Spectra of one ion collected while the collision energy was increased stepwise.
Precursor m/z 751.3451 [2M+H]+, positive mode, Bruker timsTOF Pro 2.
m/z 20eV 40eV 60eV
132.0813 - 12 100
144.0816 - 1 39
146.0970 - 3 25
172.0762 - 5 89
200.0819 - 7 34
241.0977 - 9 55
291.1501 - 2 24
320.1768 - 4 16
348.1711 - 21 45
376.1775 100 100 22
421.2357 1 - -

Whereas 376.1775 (C21H22N5O2+) is the most intense fragment under gentle conditions, 132.0813 (C9H10N+) prevails under harsh ones.
formula	C21H21N5O2
smiles	c1cc(-n2nnc(C(=O)Nc3ccc4c(c3)C(=O)N(C)CC4)c2C)ccc1C
